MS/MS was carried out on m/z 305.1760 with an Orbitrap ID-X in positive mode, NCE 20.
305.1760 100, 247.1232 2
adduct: [M+H-2H2O]+
formula: C19H24N4O2
smiles: C1(c2ccc3cccnc3n2)CCN(C(=O)NCC2CCCO2)CC1
